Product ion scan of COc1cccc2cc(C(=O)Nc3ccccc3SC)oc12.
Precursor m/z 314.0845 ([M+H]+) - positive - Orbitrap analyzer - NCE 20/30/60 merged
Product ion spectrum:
<mz>89.0384 91.0541 117.0334 119.0490 135.0440 166.0322 175.0390 314.0848</mz>
<intensity>11.1 5.2 14.5 26.5 4.2 3.3 100.0 7.5</intensity>
<ion>"C7H5+" "C7H7+" "C8H5O+" "C8H7O+" "C8H7O2+" "C8H8NOS+" "C10H7O3+" "C17H16NO3S+"</ion>
